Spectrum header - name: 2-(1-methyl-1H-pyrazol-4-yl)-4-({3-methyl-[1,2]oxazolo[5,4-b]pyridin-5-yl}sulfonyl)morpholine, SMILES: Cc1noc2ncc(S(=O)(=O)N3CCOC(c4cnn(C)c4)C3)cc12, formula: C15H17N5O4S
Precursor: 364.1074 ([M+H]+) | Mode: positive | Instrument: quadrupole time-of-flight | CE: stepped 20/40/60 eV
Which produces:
high (> 30 %): 364.109 [C15H18N5O4S+]	167.106. mid (5–30 %): 282.055 [C11H12N3O4S+]	240.045 [C9H10N3O3S+]	197.002 [C7H5N2O3S+]	166.098 [C8H12N3O+]	164.082 [C8H10N3O+]	151.051	136.087 [C7H10N3+]	135.056 [C7H7N2O+]	133.041 [C7H5N2O+]	125.072 [C6H9N2O+]	111.056 [C5H7N2O+]	109.077 [C6H9N2+]	107.061 [C6H7N2+]	95.061 [C5H7N2+]	83.061 [C4H7N2+]. low (≤ 5 %): 199.018	108.045 [C6H6NO+]	80.050 [C5H6N+].
Collision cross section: 187.9
